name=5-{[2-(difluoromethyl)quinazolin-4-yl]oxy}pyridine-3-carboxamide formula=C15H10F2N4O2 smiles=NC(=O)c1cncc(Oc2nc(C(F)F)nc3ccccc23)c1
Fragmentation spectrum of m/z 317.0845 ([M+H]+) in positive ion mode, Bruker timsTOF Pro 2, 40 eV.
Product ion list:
high (>30%): [129.0452 [C8H5N2+]	296.0706 [C15H9FN4O2+]	317.0847 [C15H11F2N4O2+]]
mid (5-30%): [93.0449 [C5H5N2+]	121.0399 [C6H5N2O+]	139.0506 [C6H7N2O2+]	179.0430 [C9H5F2N2+]	206.0714 [C13H8N3+]	222.0666 [C13H8N3O+]	249.0774 [C14H9N4O+]	250.0610 [C14H8N3O2+]	252.0565 [C14H7FN3O+]	269.0839 [C14H10FN4O+]	272.0627 [C14H8F2N3O+]	277.0721 [C15H9N4O2+]	297.0767 [C15H10FN4O2+]]
CCS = 173.1
